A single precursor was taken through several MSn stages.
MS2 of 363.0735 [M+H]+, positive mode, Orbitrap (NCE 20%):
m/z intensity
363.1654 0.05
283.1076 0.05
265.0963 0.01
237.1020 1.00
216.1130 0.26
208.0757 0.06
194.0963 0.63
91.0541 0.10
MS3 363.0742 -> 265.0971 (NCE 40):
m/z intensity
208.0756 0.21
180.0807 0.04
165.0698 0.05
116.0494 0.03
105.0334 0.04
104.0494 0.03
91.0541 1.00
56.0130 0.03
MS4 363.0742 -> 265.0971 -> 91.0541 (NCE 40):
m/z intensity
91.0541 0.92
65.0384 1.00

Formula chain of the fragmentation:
C16H16N2O6P+ -(H3O4P)-> C16H13N2O2+ -(C9H6N2O2)-> C7H7+
1. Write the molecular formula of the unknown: C16H15N2O6P
2. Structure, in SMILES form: P(=O)(O)(O)OCN1C(=O)NC(c2ccccc2)(c2ccccc2)C1=O
3. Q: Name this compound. Fosphenytoin
